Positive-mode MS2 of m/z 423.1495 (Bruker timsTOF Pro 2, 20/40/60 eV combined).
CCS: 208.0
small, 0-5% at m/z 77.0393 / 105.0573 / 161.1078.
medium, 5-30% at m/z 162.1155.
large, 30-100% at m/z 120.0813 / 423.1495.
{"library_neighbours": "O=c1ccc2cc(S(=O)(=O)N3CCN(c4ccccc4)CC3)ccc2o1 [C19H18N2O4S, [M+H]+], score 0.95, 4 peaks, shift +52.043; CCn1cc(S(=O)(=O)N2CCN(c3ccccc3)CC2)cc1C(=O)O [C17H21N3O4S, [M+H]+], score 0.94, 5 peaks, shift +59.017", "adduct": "[M+H]+", "formula": "C22H22N4O3S", "precursor_ion": "C22H23N4O3S+", "smiles": "O=C(Nc1ccc(S(=O)(=O)N2CCN(c3ccccc3)CC2)cc1)c1ccncc1"}
